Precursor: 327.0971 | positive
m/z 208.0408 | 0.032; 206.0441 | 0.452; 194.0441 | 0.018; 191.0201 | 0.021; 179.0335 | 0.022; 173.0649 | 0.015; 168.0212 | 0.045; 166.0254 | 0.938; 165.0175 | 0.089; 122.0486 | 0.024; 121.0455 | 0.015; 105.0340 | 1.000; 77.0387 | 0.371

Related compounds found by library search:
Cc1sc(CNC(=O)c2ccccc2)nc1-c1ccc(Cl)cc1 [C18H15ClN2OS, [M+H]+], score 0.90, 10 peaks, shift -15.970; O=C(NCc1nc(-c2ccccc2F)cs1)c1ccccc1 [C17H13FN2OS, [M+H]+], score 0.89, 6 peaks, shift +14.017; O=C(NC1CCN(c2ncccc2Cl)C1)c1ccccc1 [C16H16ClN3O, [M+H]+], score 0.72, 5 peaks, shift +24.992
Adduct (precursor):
[M+H]+
Which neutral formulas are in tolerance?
C18H15FN2OS (+2.8 ppm), C10H16F6N2OS (+3.3 ppm), C10H20ClN4O4P (-3.8 ppm); 78 CHNOPSFCl formulas within 10 ppm
Write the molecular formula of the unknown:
C18H15FN2OS
Which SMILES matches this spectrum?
Fc1ccc(-c2nc(CNC(=O)c3ccccc3)sc2C)cc1
Instrument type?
Bruker timsTOF Pro 2
Energy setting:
40 eV
Collision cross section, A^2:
177.8
